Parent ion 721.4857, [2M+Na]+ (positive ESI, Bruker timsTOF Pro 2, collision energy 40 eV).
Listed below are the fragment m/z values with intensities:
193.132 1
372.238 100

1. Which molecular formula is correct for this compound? C18H31N5O2
2. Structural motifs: amide; urea; piperidine; pyrazole
3. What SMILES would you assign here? CCn1nc(C)c(CNC(=O)NC(C)C(=O)N2CCCCC2C)c1C
4. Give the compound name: 3-[(1-ethyl-3,5-dimethyl-1H-pyrazol-4-yl)methyl]-1-[1-(2-methylpiperidin-1-yl)-1-oxopropan-2-yl]urea
